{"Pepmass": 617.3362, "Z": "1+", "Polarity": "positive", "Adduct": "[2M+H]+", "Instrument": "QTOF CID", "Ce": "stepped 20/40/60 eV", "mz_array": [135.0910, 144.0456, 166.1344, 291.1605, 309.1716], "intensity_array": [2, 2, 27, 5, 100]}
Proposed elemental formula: C18H20N4O
Product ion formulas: 309.1716 C18H21N4O+, 291.1605 C18H19N4+, 166.1344 C9H16N3+
Best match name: N-({5H,6H,7H,8H-imidazo[1,2-a]pyridin-7-yl}methyl)-N-methyl-1H-indole-2-carboxamide
What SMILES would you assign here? CN(CC1CCn2ccnc2C1)C(=O)c1cc2ccccc2[nH]1
